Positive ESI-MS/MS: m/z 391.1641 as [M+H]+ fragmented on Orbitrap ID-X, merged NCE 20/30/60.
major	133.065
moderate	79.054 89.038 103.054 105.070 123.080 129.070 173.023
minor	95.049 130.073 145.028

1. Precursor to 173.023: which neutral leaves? C13H18N2O
2. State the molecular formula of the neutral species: C23H22N2O4
3. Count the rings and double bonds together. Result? 14
4. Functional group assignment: amide; benzene ring; piperazine
5. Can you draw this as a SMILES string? CCc1ccc(C(=O)N2CCN(C(=O)c3coc(=O)c4ccccc34)CC2)cc1
